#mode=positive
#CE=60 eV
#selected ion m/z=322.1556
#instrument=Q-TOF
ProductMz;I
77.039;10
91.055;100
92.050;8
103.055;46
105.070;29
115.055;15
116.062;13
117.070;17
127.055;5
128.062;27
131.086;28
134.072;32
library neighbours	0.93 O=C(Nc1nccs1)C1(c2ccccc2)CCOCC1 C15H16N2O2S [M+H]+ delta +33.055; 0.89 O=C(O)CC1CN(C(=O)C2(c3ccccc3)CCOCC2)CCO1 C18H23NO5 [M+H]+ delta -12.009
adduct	[M+H]+
neutral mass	321.1477
candidate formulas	C19H19N3O2 (+1.9 ppm), C9H20FN9OS (-3.8 ppm), C13H24ClN3O4 (+8.7 ppm); 33 CHNOPSFCl formulas within 10 ppm
formula	C19H19N3O2
smiles	O=C(Nc1nc2ccccc2[nH]1)C1(c2ccccc2)CCOCC1
